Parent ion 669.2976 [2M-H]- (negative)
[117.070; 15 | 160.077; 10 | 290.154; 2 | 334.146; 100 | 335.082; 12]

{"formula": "C21H21NO3", "fragments": "334.146 C21H20NO3-; 160.077 C10H10NO-; 117.070 C9H9-", "smiles": "c12ccc(C(=O)N3CC(C(=O)O)C(c4ccccc4)C3)cc1CCC2", "instrument": "Bruker timsTOF Pro 2", "collision_energy": "20/40/60 eV combined", "ccs": "259.9"}
